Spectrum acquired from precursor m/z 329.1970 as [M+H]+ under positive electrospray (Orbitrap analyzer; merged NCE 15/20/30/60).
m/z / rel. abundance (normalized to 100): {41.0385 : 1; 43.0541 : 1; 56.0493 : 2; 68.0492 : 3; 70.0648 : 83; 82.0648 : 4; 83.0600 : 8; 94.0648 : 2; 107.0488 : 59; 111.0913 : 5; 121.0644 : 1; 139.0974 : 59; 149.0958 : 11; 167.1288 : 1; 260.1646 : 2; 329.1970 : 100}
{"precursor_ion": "C18H25N4O2+", "formula": "C18H24N4O2", "groups": "amide; benzene ring; pyrrolidine", "smiles": "CCCOc1ccc(CCC(=O)N2CCC(n3ccnn3)C2)cc1"}
